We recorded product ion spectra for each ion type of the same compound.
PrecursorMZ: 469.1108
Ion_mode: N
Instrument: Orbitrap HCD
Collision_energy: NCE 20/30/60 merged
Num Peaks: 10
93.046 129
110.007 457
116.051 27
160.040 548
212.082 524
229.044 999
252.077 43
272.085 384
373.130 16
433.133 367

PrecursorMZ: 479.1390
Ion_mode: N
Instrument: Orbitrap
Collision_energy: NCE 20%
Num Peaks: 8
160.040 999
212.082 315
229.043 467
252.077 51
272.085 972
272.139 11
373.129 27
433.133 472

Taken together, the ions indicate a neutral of 434.1414 from 469.1108 as [M+Cl]-, 434.1408 from 479.1390 as [M+HCOO]-.
Which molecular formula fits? C23H22N4O3S
Key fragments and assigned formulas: from the [M+Cl]- precursor, 433.133 C23H21N4O3S-, 229.044 C12H9N2OS-, 160.040 C9H6NO2-, 110.007 C5H4NS-, 93.046 C5H5N2-
What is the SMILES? N(C(=O)c1ccc(SCCNC(=O)CNC(=O)c2ccccc2)nc1)c1ccccc1
Compound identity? N-PHENYL-6-({2-[2-(PHENYLFORMAMIDO)ACETAMIDO]ETHYL}SULFANYL)PYRIDINE-3-CARBOXAMIDE
